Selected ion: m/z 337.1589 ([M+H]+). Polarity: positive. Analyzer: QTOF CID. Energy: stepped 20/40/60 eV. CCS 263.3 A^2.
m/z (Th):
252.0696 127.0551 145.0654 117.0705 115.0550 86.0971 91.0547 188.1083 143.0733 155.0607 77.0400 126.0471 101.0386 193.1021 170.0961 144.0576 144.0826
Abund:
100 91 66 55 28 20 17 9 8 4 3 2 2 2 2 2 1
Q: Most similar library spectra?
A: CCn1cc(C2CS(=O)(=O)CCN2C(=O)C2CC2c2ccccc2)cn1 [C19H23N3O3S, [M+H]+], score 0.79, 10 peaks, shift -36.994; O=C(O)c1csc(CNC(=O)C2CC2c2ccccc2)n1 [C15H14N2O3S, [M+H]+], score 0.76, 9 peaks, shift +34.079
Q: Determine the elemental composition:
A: C17H24N2O3S
Q: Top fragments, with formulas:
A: 252.0696 C12H14NO3S+; 188.1083 C12H14NO+; 145.0654 C10H9O+; 127.0551 C10H7+; 117.0705 C9H9+; 115.0550 C9H7+; 91.0547 C7H7+; 86.0971 C5H12N+
Q: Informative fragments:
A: 91.0547 = benzyl/tropylium, 77.0400 = phenyl
Q: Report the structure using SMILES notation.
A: O=C(NCCS(=O)(=O)NCC1CCC1)C1CC1c1ccccc1
